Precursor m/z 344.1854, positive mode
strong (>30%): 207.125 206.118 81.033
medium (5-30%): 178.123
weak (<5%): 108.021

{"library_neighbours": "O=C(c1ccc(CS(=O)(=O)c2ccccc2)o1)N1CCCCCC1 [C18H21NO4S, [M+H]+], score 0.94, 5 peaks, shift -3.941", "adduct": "[M+H]+", "neutral_mass": "343.1784", "candidate_formulas": "C18H27F2NOS (-0.1 ppm), C20H25NO4 (-0.7 ppm), C12H29N3O6S (+1.2 ppm), C14H31Cl2N3O2 (-3.5 ppm); 20 CHNOPSFCl formulas within 5 ppm", "formula": "C20H25NO4", "rdbe": "9", "groups": "amide, benzene ring, piperidine, furan", "smiles": "CCOc1ccc(OCc2ccc(C(=O)N3CCC(C)CC3)o2)cc1", "instrument": "Orbitrap ID-X", "collision_energy": "30% (normalized)"}
